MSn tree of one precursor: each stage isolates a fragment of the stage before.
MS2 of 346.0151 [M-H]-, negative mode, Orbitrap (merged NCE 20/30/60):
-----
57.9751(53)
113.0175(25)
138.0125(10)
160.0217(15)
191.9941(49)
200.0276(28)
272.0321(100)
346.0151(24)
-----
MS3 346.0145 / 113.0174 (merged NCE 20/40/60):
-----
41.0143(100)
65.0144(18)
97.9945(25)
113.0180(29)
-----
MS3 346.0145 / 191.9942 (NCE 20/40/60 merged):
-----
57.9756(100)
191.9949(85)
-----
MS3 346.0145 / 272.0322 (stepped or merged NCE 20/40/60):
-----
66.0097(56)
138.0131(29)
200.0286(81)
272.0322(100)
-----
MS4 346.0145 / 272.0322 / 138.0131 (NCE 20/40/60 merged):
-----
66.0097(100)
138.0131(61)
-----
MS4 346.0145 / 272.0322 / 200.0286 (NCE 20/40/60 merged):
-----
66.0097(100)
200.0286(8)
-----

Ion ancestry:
C15H12N3OS3-, minus C11H7NOS2 gives C4H5N2S-
C15H12N3OS3-, minus C6H6N2OS gives C9H6NS2-
{"formula": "C15H13N3OS3", "smiles": "Cc1csc(NC(=O)CSc2nc(-c3ccccc3)cs2)n1"}
